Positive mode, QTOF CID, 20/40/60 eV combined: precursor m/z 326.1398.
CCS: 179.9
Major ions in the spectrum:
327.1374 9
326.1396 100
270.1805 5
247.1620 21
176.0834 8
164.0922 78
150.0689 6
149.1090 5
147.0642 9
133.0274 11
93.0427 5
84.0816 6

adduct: [M+H]+
neutral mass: 325.1321
precursor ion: C12H20N7O2S+
fragments: 247.1620 C12H19N6+, 164.0922 C7H10N5+, 150.0689 C4H12N3OS+, 84.0816 C5H10N+
formula: C12H19N7O2S
rdbe: 7
groups: sulfonamide; piperidine; imidazole; pyrimidine
name: 4-[(9-ethyl-9H-purin-6-yl)amino]piperidine-1-sulfonamide
smiles: CCn1cnc2c(NC3CCN(S(N)(=O)=O)CC3)ncnc21
